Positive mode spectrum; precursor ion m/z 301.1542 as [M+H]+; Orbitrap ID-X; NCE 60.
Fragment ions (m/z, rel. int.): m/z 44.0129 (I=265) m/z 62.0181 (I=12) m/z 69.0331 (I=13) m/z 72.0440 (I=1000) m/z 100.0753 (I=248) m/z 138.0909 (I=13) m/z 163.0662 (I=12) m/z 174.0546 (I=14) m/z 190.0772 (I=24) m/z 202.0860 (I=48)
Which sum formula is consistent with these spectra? C17H20N2O3
Key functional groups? carbamate; benzene ring; pyridine
Which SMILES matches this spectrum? CCN(CC)C(=O)Oc1cc(=O)n2c3c(cccc13)CCC2
